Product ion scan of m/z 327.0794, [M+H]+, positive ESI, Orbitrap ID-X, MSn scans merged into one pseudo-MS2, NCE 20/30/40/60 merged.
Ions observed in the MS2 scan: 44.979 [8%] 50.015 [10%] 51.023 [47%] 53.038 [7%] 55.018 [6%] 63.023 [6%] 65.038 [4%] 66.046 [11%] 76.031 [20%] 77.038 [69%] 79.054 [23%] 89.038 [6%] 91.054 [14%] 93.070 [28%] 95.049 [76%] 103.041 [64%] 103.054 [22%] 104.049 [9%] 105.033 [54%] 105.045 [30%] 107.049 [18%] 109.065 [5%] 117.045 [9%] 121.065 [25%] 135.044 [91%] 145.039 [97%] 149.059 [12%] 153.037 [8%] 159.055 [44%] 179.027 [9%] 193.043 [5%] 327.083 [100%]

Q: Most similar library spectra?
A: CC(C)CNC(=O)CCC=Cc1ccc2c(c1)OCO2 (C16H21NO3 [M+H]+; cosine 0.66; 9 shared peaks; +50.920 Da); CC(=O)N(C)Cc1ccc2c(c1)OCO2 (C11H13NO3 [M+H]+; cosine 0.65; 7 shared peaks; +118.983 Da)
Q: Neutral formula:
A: C17H14N2O3S
Q: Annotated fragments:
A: 145.039 C8H5N2O+; 135.044 C8H7O2+; 95.049 C6H7O+
Q: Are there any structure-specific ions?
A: 105.033 = benzoyl; 77.038 = phenyl
Q: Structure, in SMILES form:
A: Cc1ccc(O)c(C(=O)CSc2nnc(-c3ccccc3)o2)c1
